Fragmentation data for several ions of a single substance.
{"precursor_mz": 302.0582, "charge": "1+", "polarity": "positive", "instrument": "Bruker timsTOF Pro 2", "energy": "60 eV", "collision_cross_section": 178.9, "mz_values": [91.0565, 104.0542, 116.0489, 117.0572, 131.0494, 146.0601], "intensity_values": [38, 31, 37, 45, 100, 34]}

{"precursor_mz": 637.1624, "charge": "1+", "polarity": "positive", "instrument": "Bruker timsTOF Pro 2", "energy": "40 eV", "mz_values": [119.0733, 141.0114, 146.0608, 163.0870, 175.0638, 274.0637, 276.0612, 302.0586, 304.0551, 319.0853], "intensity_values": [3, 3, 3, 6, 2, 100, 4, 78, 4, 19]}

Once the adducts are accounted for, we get 318.0775 from 302.0582 as [M+H-NH3]+; 318.0776 from 637.1624 as [2M+H]+.
Formula: C16H15ClN2O3
Fragments: from the [2M+H]+ precursor, 319.0853 C16H16ClN2O3+; 302.0586 C16H13ClNO3+; 274.0637 C15H13ClNO2+; 163.0870 C9H11N2O+; 146.0608 C9H8NO+
Smiles: NC(=O)Cc1ccc(NC(=O)COc2ccc(Cl)cc2)cc1
Name: N-[4-(carbamoylmethyl)phenyl]-2-(4-chlorophenoxy)acetamide
